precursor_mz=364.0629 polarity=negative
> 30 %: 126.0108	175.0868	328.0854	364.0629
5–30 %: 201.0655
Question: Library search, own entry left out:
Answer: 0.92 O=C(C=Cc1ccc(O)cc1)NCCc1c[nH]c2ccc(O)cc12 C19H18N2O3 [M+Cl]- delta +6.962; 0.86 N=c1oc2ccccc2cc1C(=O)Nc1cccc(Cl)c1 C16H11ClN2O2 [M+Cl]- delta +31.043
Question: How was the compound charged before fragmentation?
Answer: [M+Cl]-
Question: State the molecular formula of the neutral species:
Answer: C17H16ClN3O2
Question: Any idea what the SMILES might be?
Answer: O=C(Nc1ccc(Cl)cc1)Nc1ccc(N2CCCC2=O)cc1
Question: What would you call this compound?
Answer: 1-(4-chlorophenyl)-3-[4-(2-oxopyrrolidin-1-yl)phenyl]urea
Question: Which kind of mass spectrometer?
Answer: Orbitrap ID-X
Question: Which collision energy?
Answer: stepped or merged NCE 15/20/60
